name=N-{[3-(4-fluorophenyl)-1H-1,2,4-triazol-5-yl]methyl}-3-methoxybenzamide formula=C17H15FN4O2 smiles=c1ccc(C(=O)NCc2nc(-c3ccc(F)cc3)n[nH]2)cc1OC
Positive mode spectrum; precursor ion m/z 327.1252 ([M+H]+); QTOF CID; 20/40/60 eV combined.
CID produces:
MZ <- c(77.0398, 79.0555, 92.0269, 107.0500, 122.0406, 135.0448, 176.0621, 309.1139, 327.1255)
abundance <- c(176, 21, 146, 293, 62, 999, 124, 77, 294)
ion <- c(NA, NA, NA, NA, NA, "C8H7O2+", "C9H7FN3+", "C17H14FN4O+", "C17H16FN4O2+")
CCS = 180.6
